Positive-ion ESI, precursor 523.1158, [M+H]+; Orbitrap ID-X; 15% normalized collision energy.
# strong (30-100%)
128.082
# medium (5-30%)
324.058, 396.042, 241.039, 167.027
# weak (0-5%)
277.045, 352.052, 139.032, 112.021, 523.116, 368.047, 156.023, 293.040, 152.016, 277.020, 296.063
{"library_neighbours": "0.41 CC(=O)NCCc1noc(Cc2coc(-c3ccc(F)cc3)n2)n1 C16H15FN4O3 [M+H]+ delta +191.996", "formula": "C19H22N8O6S2", "fragments": "396.042 C14H14N5O5S2+; 324.058 C12H14N5O2S2+; 241.039 C8H9N4O3S+; 167.027 C7H7N2OS+; 128.082 C5H10N3O+", "class": "Beta lactams", "groups": "carboxylic acid, amide, lactam, alcohol, thioether, pyrazole, thiazole", "smiles": "CON=C(C(=O)NC1C(=O)N2C(C(=O)O)=C(Cn3ccc(=N)n3CCO)CSC12)c1csc(N)n1", "name": "cefoselisum"}
